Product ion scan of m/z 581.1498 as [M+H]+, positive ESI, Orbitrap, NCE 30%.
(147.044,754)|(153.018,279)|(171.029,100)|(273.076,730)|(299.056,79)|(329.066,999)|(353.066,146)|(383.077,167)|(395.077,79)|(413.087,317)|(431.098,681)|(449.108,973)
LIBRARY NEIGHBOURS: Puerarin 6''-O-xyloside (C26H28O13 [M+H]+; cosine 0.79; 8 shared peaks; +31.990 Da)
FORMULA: C26H28O15
NAME: 2''-O-beta-D-Xylopyranosylorientin
SMILES: OC1COC(OC2C(c3c(O)cc(O)c4c(=O)cc(-c5ccc(O)c(O)c5)oc34)OC(CO)C(O)C2O)C(O)C1O
MAIN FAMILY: Ranunculaceae
